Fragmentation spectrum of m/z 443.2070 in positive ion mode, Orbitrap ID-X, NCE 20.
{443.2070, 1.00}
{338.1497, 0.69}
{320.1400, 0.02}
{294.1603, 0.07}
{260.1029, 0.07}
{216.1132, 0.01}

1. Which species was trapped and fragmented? [M+H]+
2. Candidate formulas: C26H26N4O3 (-1.7 ppm), C21H34F4OS2 (+2.3 ppm), C19H31F4N2O3P (-2.5 ppm), C20H39ClO4S2 (+4.3 ppm); 81 CHNOPSFCl formulas within 5 ppm
3. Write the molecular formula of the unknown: C26H26N4O3
4. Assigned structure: COc1cccc(NC(=O)c2cnn3c2NC2=C(C(=O)CC(C)(C)C2)C3c2ccccc2)c1
